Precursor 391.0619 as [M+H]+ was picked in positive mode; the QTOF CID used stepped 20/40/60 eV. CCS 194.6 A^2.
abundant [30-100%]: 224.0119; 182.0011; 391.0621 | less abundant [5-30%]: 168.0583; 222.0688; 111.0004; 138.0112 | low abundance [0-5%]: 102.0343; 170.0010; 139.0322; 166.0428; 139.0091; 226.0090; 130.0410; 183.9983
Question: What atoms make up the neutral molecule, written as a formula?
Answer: C19H16Cl2N2O3
Question: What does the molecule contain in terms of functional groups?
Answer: amide, benzene ring, aryl chloride
Question: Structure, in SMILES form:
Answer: O=C(CCn1c(=O)oc2cc(Cl)ccc21)N1CCc2ccc(Cl)cc2C1
